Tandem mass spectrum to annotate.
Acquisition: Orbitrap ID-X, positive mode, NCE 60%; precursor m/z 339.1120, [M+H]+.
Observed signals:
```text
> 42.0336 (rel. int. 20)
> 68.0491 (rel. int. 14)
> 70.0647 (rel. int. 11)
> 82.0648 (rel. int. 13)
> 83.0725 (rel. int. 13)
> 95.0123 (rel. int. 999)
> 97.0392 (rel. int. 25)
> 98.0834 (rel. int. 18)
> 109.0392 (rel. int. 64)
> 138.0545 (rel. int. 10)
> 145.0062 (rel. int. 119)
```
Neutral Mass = 338.1049
Precursor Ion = C14H19N4O4S+
Fragments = 145.0062 C4H5N2O2S+, 95.0123 C5H3O2+
Formula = C14H18N4O4S
Rdbe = 8
Groups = amide; sulfonamide; furan; pyrazole
Smiles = Cn1cc(S(=O)(=O)N2CCCN(C(=O)c3ccco3)CC2)cn1
